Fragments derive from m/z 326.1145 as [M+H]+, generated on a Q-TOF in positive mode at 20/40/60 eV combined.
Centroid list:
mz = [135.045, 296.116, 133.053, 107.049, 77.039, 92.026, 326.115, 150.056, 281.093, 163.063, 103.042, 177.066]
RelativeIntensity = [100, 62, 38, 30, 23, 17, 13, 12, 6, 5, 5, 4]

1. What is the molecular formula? C17H15N3O4
2. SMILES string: COc1ccc(-c2nonc2NC(=O)c2cccc(OC)c2)cc1
3. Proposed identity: 3-methoxy-N-[4-(4-methoxyphenyl)-1,2,5-oxadiazol-3-yl]benzamide
